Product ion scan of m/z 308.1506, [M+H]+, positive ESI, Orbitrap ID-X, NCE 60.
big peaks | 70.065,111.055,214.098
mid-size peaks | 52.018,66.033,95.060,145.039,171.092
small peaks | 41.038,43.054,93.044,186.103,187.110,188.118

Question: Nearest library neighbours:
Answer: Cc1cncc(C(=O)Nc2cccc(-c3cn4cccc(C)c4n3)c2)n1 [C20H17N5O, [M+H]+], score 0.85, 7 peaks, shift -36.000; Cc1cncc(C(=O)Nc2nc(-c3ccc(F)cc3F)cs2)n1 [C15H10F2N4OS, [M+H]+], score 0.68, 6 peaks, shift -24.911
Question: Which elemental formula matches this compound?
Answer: C17H17N5O
Question: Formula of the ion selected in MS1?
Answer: C17H18N5O+
Question: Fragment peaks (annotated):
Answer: 214.098 C12H12N3O+, 95.060 C5H7N2+, 66.033 C4H4N+
Question: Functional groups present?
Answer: amide; benzene ring; imidazole
Question: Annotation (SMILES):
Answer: Cc1cnc(C(=O)Nc2cccc(-c3nc(C)c(C)[nH]3)c2)cn1
